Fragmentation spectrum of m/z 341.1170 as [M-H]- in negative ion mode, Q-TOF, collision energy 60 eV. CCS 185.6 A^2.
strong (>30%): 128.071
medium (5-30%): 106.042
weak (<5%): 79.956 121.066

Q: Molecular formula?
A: C15H22N2O5S
Q: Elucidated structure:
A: COc1cccc(CCNS(=O)(=O)N2CCC(C(=O)O)CC2)c1
